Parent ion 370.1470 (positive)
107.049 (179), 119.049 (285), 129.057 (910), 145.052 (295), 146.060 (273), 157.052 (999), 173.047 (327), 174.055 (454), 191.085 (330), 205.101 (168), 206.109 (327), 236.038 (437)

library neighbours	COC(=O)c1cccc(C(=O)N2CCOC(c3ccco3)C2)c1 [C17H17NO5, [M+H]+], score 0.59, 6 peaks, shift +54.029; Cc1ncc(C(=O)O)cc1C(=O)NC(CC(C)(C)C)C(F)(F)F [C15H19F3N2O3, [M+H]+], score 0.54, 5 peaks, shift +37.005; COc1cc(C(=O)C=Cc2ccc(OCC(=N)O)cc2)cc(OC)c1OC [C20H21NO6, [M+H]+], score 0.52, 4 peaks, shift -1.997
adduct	[M+H]+
formula	C21H23NO3S
fragments	236.038 C11H10NO3S+; 206.109 C16H14+; 191.085 C15H11+
class	Phenylpropanoids and polyketides > Stilbenes
smiles	CCCN1CC(c2ccc(S(C)(=O)=O)cc2)=C(c2ccc(C)cc2)C1=O
name	Imrecoxib
instrument	Orbitrap ID-X
collision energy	NCE 60%
